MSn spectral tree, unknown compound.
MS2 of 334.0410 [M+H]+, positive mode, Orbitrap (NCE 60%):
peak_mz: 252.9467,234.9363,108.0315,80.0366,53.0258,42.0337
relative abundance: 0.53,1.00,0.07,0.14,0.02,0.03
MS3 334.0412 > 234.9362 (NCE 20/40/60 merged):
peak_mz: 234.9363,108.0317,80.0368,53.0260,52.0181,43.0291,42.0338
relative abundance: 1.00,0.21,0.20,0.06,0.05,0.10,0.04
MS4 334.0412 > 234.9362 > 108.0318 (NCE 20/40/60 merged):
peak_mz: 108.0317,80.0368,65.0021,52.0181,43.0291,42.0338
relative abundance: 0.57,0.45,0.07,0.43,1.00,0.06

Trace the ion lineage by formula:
C11H17IN3O+ -(C6H13N)-> C5H4IN2O+ -(I)-> C5H4N2O+
FORMULA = C11H16IN3O
SMILES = CC1CCCCN1C(=O)c1nn(C)cc1I
